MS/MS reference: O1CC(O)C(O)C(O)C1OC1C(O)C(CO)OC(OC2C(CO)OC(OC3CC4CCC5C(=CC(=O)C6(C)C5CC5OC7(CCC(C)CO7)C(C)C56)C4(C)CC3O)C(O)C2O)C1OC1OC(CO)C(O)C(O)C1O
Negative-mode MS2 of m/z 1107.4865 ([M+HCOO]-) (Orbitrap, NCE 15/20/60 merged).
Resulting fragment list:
big peaks [> 30 %]: m/z 101.024 [C4H5O3-]; 71.014 [C3H3O2-]; 85.029 [C4H5O2-]; 113.024 [C5H5O3-]; 97.029 [C5H5O2-]
